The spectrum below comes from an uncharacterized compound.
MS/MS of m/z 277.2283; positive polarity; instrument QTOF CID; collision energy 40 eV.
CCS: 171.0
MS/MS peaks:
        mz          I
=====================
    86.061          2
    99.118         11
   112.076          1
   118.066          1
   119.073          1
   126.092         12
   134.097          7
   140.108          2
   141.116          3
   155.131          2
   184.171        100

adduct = [M+H]+
precursor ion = C17H29N2O+
formula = C17H28N2O
groups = amide; aniline nitrogen; benzene ring
smiles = CCCC(C)(CC)C(=O)NCC(C)Nc1ccccc1
